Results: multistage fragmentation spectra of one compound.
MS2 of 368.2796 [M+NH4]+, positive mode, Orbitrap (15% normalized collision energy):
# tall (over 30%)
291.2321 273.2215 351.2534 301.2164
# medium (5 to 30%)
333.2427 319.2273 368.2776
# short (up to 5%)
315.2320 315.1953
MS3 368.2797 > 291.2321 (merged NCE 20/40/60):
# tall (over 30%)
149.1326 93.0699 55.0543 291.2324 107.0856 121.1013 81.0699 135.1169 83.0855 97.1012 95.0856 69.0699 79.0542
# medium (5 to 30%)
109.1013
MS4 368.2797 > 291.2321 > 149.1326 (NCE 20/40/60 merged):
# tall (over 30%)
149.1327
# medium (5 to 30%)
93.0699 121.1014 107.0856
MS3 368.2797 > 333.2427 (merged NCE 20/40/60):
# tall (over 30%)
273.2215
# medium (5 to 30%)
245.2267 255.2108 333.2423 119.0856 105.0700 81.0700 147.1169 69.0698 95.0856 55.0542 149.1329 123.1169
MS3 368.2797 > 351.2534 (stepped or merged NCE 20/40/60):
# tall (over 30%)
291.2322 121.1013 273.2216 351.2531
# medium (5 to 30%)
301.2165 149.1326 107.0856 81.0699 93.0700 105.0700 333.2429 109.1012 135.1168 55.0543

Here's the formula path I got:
C21H38NO4+ -(C2H7NO2)-> C19H31O2+ -(C8H14O2)-> C11H17+
C21H38NO4+ -(H5NO)-> C21H33O3+
C21H38NO4+ -(H3N)-> C21H35O4+
Q: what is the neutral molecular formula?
C21H34O4
Can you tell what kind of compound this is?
Lipids and lipid-like molecules > Prenol lipids > Diterpenoids
Which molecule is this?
1-Naphthalenepentanoic acid, decahydro-5-(methoxycarbonyl)-beta,5,8a-trimethyl-2-methylene-
Which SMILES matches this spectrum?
C=C1CCC2C(C)(C(=O)OC)CCCC2(C)C1CCC(C)CC(=O)O
